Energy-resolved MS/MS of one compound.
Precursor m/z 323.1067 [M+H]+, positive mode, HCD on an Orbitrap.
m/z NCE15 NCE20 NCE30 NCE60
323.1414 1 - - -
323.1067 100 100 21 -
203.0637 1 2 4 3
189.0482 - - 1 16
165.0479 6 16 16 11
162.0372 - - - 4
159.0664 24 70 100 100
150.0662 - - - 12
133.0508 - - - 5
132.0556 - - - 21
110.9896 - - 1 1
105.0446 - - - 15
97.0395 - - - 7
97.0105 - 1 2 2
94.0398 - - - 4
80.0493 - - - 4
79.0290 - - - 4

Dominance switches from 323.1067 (C16H15N6S+) to 159.0664 (C8H7N4+) across the collision energy range.
FORMULA: C16H14N6S
SMILES: CN(c1nc2ccccc2s1)C1CN(c2nccnc2C#N)C1
